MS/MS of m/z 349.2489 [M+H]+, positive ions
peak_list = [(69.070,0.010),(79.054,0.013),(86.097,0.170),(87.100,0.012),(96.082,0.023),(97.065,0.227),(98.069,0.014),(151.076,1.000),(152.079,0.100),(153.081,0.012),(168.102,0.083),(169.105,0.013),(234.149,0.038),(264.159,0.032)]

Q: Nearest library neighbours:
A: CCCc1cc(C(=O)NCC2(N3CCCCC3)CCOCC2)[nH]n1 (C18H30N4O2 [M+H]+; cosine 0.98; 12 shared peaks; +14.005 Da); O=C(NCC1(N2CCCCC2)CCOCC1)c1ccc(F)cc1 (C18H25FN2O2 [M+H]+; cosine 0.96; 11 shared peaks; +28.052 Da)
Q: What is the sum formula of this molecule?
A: C20H32N2O3
Q: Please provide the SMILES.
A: C1COCCC1(CNC(=O)c1cc(CC)c(CC)o1)N1CCCCC1
Q: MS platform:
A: Bruker timsTOF Pro 2
Q: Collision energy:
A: 40 eV
Q: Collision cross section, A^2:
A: 190.9
